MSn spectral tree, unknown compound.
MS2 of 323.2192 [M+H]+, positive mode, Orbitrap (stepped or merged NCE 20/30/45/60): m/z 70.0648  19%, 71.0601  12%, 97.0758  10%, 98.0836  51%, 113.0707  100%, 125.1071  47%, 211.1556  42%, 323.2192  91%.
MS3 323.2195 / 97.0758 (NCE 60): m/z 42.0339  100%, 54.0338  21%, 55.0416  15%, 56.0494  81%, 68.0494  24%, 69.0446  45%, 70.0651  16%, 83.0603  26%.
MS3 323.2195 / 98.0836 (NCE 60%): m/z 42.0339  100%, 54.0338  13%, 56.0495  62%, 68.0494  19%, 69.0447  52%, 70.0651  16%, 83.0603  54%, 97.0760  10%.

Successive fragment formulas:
C15H27N6O2+, minus C10H18N4O2 gives C5H9N2+
C15H27N6O2+, minus C10H17N4O2 gives C5H10N2+
MolecularFormula:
C15H26N6O2
What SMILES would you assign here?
CC(C)c1nc(CN2CCN(CCN3CCNC3=O)CC2)no1
